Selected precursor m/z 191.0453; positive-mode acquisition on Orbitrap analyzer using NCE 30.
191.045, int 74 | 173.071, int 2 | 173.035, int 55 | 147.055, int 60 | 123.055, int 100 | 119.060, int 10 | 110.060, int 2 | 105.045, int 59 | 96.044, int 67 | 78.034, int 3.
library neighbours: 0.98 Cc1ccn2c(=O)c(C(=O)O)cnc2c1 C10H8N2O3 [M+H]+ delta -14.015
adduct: [M+H]+
neutral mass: 190.0378
formula: C9H6N2O3
fragments: 173.035 C9H5N2O2+, 147.055 C8H7N2O+, 119.060 C7H7N2+
neutral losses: H2O (water) to 173.035; CO2 (carbon dioxide) to 147.055
groups: carboxylic acid, pyridine, pyrimidine
smiles: O=C(O)c1cnc2ccccn2c1=O
